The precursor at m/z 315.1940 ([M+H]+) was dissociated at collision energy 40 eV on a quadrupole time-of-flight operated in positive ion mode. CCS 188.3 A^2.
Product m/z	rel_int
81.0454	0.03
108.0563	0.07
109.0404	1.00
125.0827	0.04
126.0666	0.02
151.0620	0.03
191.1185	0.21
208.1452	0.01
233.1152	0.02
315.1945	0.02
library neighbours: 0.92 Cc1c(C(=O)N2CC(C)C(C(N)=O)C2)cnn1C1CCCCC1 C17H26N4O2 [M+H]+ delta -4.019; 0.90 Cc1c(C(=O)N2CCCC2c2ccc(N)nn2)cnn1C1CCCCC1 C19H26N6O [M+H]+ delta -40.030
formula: C16H22N6O
precursor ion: C16H23N6O+
smiles: Cc1c(C(=O)NCc2cncnc2N)cnn1C1CCCCC1
